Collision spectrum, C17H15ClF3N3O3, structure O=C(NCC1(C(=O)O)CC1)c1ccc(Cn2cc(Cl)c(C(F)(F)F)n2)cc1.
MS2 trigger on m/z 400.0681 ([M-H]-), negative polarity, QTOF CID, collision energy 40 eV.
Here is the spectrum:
LARGE:
168.979 [C4HClF3N2-]
MEDIUM:
302.032 [C12H8ClF3N3O-], 400.069 [C17H14ClF3N3O3-]
SMALL:
259.026 [C11H7ClF3N2-]
